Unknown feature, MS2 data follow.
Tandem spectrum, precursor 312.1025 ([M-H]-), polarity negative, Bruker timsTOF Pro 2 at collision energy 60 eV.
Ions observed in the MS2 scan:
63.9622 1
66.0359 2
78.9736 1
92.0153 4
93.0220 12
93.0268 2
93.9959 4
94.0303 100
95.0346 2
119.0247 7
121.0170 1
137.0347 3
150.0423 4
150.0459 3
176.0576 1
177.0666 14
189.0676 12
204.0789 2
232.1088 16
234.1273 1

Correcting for [M-H]-, the parent compound comes out at 312.1025 + 1.0073 = 313.1098 Da.
Note: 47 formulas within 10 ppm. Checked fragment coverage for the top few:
C11H13F2N7O2 -0.3 ppm, 98%
C13H19N3O4S +0.5 ppm, 99%
C12H17FN5O2P -2.0 ppm, 99%
No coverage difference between C13H19N3O4S and C12H17FN5O2P was observed; formula = C13H19N3O4S (+0.5 ppm, RDBE 6).
Assigned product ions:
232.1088 C12H14N3O2-, loss of CH4O2S
189.0676 C10H9N2O2-, loss of C3H9NO2S
177.0666 C9H9N2O2-, loss of C4H9NO2S
150.0423 C7H6N2O2-, loss of C6H12NO2S
119.0247 C6H3N2O-, loss of C7H15NO3S
94.0303 C5H4NO-, loss of C8H14N2O3S
93.9959 CH4NO2S-, loss of C12H14N2O2
93.0220 C5H3NO-, loss of C8H15N2O3S
92.0153 C5H2NO-, loss of C8H16N2O3S
Substructure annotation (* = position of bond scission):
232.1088 *N1CCC(CNC(=O)c2cccnc2O)CC1
150.0423 *CNC(=O)c1cccnc1O
119.0247 *NC(=O)c1cccnc1*
94.0303 *c1cccnc1O
Confirmed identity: 2-hydroxy-N-[(1-methanesulfonylpiperidin-4-yl)methyl]pyridine-3-carboxamide, C13H19N3O4S, CS(=O)(=O)N1CCC(CNC(=O)c2cccnc2O)CC1
